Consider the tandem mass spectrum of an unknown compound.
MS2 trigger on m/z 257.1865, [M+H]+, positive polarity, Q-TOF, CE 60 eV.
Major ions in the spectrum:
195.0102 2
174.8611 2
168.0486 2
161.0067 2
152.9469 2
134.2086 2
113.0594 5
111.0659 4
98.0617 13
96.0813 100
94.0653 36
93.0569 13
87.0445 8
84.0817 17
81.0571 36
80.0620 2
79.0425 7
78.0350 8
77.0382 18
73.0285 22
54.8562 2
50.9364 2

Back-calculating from [M+H]+, 257.1865 - 1.0073 yields a neutral mass of 256.1792 Da.
Searched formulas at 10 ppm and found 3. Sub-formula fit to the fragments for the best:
C13H24N2O3 +2.1 ppm, 86%
C11H21FN6 -7.6 ppm, 79%
C13H24F4 -8.5 ppm, 0%
The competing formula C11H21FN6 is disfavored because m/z 73.0285, explained by C13H24N2O3 as C3H5O2+, is not a subformula ion of it.
C13H24N2O3 (+2.1 ppm, RDBE 3) gives the best fit to the product ions.
What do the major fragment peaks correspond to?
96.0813 C6H10N+, loss of C7H15NO3
94.0653 C6H8N+, loss of C7H17NO3
81.0571 C5H7N+, loss of C8H18NO3
77.0382 C6H5+, loss of C7H20N2O3
73.0285 C3H5O2+, loss of C10H20N2O
Proposed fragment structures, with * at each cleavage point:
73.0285 *COCCO*
The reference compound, CC(C)N(C)C(=O)N1CCC2(CC1)COCCO2, has the formula C13H24N2O3.
